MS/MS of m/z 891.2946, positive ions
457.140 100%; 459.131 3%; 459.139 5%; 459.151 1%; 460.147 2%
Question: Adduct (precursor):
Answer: [2M+Na]+
Question: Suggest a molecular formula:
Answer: C21H26N2O6S
Question: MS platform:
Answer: Bruker timsTOF Pro 2
Question: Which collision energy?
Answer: 60 eV
Question: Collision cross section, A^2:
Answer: 283.6
